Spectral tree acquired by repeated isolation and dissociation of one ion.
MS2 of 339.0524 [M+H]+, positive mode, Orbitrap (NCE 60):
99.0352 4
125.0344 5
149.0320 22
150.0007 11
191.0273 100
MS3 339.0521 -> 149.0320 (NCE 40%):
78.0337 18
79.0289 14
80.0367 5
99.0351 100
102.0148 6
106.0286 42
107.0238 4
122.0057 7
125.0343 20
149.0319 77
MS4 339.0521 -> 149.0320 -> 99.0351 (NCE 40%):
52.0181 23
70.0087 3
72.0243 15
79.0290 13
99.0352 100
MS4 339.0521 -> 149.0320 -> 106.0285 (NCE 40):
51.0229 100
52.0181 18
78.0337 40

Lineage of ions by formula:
C14H10F3N4OS+ -(C9H6N2OS)-> C5H4F3N2+ -(CF2)-> C4H4FN2+
formula	C14H9F3N4OS
smiles	c1(C)nc2cc(NC(=O)c3nccc(C(F)(F)F)n3)ccc2s1
name	N-(2-methyl-1,3-benzothiazol-5-yl)-4-(trifluoromethyl)pyrimidine-2-carboxamide
